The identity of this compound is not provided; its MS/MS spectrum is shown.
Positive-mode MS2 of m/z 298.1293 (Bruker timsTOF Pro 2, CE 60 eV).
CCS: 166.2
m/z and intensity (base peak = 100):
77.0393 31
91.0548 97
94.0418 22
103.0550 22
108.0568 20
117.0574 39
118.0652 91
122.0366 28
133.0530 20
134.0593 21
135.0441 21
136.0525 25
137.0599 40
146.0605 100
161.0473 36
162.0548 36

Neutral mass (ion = [M+H]+): 298.1293 - 1.0073 = 297.1220 Da.
Taking C14H19NO6 from the 23 candidates at 10 ppm (+2.6 ppm error, RDBE 6).
Reading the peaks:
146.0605 C9H8NO+, loss of C5H12O5
137.0599 C8H9O2+, loss of C6H11NO4
118.0652 C8H8N+, loss of C6H12O6
117.0574 C8H7N+, loss of C6H13O6
91.0548 C7H7+, loss of C7H13NO6; benzyl/tropylium
Substructure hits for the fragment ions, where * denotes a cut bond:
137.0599 *Cc1ccc(O)c(OC)c1
Identified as CCOCC(=O)NC(Cc1ccc(O)c(OC)c1)C(=O)O (molecular formula C14H19NO6).
